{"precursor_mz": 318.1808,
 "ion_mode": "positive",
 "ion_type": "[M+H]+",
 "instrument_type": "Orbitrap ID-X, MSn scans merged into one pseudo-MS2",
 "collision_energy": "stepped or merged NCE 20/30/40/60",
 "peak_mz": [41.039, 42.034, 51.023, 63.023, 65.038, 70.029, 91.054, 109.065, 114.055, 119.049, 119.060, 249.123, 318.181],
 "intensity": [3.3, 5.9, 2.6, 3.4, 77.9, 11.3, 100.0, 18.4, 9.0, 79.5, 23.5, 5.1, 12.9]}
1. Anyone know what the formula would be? C17H23N3O3
2. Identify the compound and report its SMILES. Cc1ccc(C(=O)N2CCN(C(=O)N3CCOCC3)CC2)cc1
